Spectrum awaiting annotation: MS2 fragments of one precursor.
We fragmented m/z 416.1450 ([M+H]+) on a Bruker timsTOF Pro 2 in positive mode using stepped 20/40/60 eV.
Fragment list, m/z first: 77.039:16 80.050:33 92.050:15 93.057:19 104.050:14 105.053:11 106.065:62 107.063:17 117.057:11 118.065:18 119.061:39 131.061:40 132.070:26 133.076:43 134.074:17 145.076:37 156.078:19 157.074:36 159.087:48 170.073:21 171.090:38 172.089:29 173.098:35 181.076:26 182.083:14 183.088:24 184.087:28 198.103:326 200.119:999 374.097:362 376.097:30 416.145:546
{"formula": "C21H22FN3O3S", "name": "N-(3-cyclopropyl-1-phenyl-1H-pyrazol-5-yl)-5-fluoro-2-(propan-2-yloxy)benzene-1-sulfonamide", "smiles": "CC(C)Oc1ccc(F)cc1S(=O)(=O)Nc1cc(C2CC2)nn1-c1ccccc1"}
